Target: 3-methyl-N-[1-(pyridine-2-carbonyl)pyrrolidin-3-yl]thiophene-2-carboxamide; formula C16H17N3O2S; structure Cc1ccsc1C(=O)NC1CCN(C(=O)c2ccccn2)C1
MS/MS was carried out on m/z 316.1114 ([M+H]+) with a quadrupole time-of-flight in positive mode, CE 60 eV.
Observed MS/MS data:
30-100%: [125.006 [C6H5OS+]]
5-30%: [78.034 [C5H4N+]; 97.011 [C5H5S+]]
